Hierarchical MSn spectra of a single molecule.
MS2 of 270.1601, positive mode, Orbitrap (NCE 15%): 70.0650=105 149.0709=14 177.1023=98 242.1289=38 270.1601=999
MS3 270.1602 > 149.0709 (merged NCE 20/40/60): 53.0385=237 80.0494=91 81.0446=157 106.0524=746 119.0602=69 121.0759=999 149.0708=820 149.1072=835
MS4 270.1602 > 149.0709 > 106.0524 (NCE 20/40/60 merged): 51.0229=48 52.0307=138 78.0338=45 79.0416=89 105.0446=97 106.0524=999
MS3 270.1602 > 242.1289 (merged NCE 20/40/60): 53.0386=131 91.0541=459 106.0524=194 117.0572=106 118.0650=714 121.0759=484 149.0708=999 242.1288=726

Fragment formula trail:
C16H20N3O+ -(C8H11N)-> C8H9N2O+ -(C2H3O)-> C6H6N2+
C16H20N3O+ -(C2H4)-> C14H16N3O+
Q: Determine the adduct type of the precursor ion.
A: [M+H]+
Q: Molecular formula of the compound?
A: C16H19N3O
Q: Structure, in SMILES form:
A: N#CC1(CC(=O)N2CCC(Nc3ccccc3)C2)CC1
